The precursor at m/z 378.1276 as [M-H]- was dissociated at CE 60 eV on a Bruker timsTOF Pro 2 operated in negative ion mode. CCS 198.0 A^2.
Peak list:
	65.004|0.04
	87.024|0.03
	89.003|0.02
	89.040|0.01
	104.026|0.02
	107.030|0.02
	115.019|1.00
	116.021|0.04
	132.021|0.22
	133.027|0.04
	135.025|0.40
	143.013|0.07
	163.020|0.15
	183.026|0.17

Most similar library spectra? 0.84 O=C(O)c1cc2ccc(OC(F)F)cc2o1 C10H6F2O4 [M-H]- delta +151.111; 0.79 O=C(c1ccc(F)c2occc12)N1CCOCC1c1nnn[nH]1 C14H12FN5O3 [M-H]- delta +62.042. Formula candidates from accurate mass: C18H19F2N3O4 (+1.4 ppm), C22H22NO3P (+3.0 ppm), C11H16F3N9O3 (+5.4 ppm), C16H18F5N3O2 (+7.8 ppm), C17H21N3O7 (-8.1 ppm); 110 CHNOPSFCl formulas within 10 ppm. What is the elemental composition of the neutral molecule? C18H19F2N3O4. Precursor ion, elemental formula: C18H18F2N3O4-. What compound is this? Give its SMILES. COCCn1nc(C)c(NC(=O)c2cc3ccc(OC(F)F)cc3o2)c1C.
